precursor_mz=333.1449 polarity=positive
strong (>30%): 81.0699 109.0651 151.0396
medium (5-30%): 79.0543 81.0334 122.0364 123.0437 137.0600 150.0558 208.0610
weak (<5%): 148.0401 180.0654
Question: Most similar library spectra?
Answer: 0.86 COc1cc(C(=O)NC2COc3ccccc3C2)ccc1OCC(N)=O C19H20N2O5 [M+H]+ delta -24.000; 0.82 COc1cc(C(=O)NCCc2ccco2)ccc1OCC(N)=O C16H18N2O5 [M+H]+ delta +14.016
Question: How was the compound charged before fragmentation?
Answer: [M+H]+
Question: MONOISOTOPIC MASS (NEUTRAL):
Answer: 332.1372
Question: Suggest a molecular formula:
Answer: C17H20N2O5
Question: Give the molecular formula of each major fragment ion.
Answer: 208.0610 C10H10NO4+; 151.0396 C8H7O3+; 150.0558 C8H8NO2+; 137.0600 C8H9O2+; 109.0651 C7H9O+; 81.0699 C6H9+; 81.0334 C5H5O+; 79.0543 C6H7+
Question: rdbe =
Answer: 9
Question: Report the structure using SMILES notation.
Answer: COc1cc(C(=O)NC(C)Cc2ccco2)ccc1OCC(N)=O
Question: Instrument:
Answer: Bruker timsTOF Pro 2
Question: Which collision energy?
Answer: 40 eV
Question: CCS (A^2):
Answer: 181.6
